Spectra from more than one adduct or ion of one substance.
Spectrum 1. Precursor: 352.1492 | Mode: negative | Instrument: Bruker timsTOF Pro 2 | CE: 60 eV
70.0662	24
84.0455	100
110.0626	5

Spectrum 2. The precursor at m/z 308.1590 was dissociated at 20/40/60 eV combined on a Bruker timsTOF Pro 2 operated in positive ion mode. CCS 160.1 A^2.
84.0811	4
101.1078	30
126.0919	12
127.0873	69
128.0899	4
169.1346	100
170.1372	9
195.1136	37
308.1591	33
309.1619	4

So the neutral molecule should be 307.1510 from 352.1492 as [M+HCOO]-, 307.1517 from 308.1590 as [M+H]+.
1. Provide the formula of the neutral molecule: C13H20F3N3O2
2. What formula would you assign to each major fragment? from the [M+H]+ precursor, 195.1136 C10H15N2O2+, 169.1346 C9H17N2O+, 127.0873 C6H11N2O+, 126.0919 C7H12NO+, 101.1078 C5H13N2+
3. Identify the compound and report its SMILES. O=C(NCCC(F)(F)F)N1CCCN(C(=O)C2CC2)CC1
